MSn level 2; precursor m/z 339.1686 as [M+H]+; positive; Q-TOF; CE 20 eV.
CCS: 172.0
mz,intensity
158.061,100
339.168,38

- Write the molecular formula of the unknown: C18H21F3N2O
- For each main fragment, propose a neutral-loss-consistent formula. 158.061 C10H8NO+
- Structural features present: tertiary amine, benzene ring, pyridine, pyrrolidine, trifluoromethyl
- Report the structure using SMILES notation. CCCC1(C(F)(F)F)CCCN1Cc1cc2ccccc2[nH]c1=O
